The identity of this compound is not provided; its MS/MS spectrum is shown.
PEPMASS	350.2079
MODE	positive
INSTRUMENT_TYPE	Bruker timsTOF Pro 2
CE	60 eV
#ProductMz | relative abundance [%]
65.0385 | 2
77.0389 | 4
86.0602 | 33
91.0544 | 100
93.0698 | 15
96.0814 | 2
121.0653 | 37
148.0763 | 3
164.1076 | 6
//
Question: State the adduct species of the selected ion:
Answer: [M+H]+
Question: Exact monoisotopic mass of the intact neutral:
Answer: 349.2002
Question: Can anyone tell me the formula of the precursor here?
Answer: C18H28N3O4+
Question: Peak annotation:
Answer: 164.1076 C10H14NO+, 121.0653 C8H9O+, 93.0698 C7H9+, 91.0544 C7H7+, 86.0602 C4H8NO+
Question: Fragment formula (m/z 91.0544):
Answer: C7H7+
Question: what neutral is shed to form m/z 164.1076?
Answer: C8H14N2O3
Question: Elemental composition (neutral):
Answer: C18H27N3O4
Question: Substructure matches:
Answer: amide, alcohol, tertiary amine, benzene ring, piperidine
Question: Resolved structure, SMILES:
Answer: CN(C)C(=O)COc1ccccc1CN1CCCC(O)(CC(N)=O)C1
Question: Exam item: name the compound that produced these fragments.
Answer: 2-(2-{[3-(carbamoylmethyl)-3-hydroxypiperidin-1-yl]methyl}phenoxy)-N,N-dimethylacetamide
